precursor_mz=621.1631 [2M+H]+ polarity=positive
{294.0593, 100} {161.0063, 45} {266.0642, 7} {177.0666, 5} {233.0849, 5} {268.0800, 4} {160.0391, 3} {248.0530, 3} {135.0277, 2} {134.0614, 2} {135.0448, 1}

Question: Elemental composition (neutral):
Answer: C17H14N2O2S
Question: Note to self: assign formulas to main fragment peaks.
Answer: 294.0593 C17H12NO2S+; 268.0800 C16H14NOS+; 266.0642 C16H12NOS+; 177.0666 C9H9N2O2+; 161.0063 C9H5OS+
Question: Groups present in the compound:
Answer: amide, benzene ring, thiophene
Question: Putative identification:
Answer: N-(5-carbamoyl-2-methylphenyl)-1-benzothiophene-3-carboxamide
Question: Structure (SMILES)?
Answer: Cc1ccc(C(N)=O)cc1NC(=O)c1csc2ccccc12
Question: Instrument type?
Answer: Bruker timsTOF Pro 2
Question: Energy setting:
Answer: 60 eV
Question: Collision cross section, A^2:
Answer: 238.3
